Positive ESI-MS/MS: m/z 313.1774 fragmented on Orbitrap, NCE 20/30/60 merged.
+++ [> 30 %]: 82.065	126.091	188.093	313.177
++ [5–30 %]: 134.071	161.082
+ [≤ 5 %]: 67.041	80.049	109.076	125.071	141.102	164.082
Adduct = [M+H]+
Formula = C16H20N6O
Groups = secondary amine, pyrrolidine, pyrazole, pyrimidine
Smiles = C1CNCC1CCc1nc(-c2cnn3c(C)cc(C)nc23)no1
